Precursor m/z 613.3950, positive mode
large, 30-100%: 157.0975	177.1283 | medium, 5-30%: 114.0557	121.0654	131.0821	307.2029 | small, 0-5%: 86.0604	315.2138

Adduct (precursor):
[2M+H]+
Predicted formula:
C17H26N2O3
Peak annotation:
307.2029 C17H27N2O3+; 177.1283 C12H17O+; 157.0975 C7H13N2O2+; 131.0821 C5H11N2O2+; 121.0654 C8H9O+; 114.0557 C5H8NO2+
Molecular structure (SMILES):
CC(C)COc1ccc(C(C)NC(=O)N2CCCCO2)cc1
Title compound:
N-{1-[4-(2-methylpropoxy)phenyl]ethyl}-1,2-oxazinane-2-carboxamide
MS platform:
Bruker timsTOF Pro 2
Energy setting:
40 eV
CCS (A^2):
256.8
